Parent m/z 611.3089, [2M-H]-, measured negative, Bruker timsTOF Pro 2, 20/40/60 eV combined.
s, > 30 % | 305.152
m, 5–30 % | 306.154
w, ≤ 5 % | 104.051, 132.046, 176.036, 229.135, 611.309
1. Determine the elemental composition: C16H22N2O4
2. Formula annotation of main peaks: 305.152 C16H21N2O4-, 229.135 C14H17N2O-, 176.036 C9H6NO3-
3. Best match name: 3-{[(3-methoxy-3-methylpiperidine-1-carbonyl)amino]methyl}benzoic acid
4. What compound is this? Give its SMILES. COC1(C)CCCN(C(=O)NCc2cccc(C(=O)O)c2)C1
